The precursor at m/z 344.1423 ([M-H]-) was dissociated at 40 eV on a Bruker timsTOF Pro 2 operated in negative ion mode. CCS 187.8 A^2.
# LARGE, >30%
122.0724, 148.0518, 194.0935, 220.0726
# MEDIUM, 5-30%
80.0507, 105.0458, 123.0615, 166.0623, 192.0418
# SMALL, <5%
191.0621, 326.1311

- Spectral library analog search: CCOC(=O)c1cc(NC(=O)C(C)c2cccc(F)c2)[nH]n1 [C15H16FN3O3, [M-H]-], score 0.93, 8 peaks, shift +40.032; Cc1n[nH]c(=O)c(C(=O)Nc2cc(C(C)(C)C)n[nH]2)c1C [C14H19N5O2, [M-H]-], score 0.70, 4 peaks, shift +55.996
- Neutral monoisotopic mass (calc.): 345.1489
- Anyone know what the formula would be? C18H20FN3O3
- Precursor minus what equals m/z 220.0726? C8H9F
- Substructures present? ester, amide, benzene ring, pyrazole, aryl fluoride
- Predicted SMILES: CCOC(=O)c1[nH]nc(NC(=O)C(C)c2cccc(F)c2)c1C1CC1
- What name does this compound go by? ethyl 4-cyclopropyl-3-[2-(3-fluorophenyl)propanamido]-1H-pyrazole-5-carboxylate
